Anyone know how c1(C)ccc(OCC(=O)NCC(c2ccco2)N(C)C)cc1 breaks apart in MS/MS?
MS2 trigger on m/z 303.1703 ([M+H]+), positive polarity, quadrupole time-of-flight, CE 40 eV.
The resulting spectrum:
#m/z (Th)  height
77.0397  11
79.0556  7
81.0344  5
82.0664  3
91.0552  100
93.0709  45
94.0663  17
95.0500  9
104.0506  4
105.0578  4
107.0501  12
110.0610  8
119.0611  2
121.0657  90
122.0618  59
133.0527  9
151.0631  4
